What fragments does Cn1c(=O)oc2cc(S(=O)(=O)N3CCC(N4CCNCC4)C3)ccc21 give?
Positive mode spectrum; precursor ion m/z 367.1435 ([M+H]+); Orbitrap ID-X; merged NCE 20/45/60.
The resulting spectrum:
44.050 = 0.15 C2H6N+
56.049 = 0.09 C3H6N+
68.049 = 0.15 C4H6N+
69.057 = 0.12 C4H7N+
70.065 = 0.09 C4H8N+
85.076 = 0.08 C4H9N2+
87.092 = 0.53 C4H11N2+
92.049 = 0.17 C6H6N+
125.107 = 0.17 C7H13N2+
127.110 = 0.13 C6H13N3+
148.039 = 0.37 C8H6NO2+
164.034 = 0.41
166.050 = 0.10
176.046 = 0.20
212.001 = 0.64 C8H6NO4S+
367.143 = 1.00 C16H23N4O4S+
